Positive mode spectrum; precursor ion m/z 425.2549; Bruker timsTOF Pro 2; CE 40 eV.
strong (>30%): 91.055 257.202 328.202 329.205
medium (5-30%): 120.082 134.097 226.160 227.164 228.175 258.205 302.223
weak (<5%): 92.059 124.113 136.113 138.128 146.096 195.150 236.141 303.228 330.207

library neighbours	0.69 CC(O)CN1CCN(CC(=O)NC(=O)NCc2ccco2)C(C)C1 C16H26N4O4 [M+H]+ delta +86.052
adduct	[M+H]+
neutral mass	424.2474
formula	C24H32N4O3
precursor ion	C24H33N4O3+
fragments	328.202 C19H26N3O2+; 257.202 C17H25N2+; 91.055 C7H7+
smiles	O=C(CN1CCCC1C1CCN(Cc2ccccc2)CC1)NC(=O)NCc1ccco1
name	3-{2-[2-(1-benzylpiperidin-4-yl)pyrrolidin-1-yl]acetyl}-1-[(furan-2-yl)methyl]urea
